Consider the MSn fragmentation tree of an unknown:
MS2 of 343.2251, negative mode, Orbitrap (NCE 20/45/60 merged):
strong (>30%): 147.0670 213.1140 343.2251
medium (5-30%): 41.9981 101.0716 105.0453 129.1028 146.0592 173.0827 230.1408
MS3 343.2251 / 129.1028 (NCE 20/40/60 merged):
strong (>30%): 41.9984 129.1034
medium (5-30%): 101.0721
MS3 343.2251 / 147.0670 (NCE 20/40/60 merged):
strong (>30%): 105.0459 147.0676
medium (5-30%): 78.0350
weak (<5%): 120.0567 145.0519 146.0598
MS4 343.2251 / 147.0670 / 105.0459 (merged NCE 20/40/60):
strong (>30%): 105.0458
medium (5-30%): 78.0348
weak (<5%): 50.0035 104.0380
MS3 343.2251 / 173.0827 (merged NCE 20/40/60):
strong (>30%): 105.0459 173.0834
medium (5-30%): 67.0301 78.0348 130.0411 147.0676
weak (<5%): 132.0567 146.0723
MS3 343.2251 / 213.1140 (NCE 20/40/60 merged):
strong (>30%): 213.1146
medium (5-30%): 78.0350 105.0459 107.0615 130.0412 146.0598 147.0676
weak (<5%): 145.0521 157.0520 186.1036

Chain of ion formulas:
C18H27N6O-, minus C12H14N4 gives C6H13N2O-
C18H27N6O-, minus C11H20N2O gives C7H7N4-, minus CH2N2 gives C6H5N2-
C18H27N6O-, minus C9H18N2O gives C9H9N4-
C18H27N6O-, minus C6H14N2O gives C12H13N4-
Which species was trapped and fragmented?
[M-H]-
Neutral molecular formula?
C18H28N6O
Best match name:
2-(diethylamino)-N-{[3-({6-methyl-5H-pyrrolo[3,2-d]pyrimidin-4-yl}amino)cyclobutyl]methyl}acetamide
Report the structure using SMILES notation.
CCN(CC)CC(=O)NCC1CC(Nc2ncnc3cc(C)[nH]c23)C1
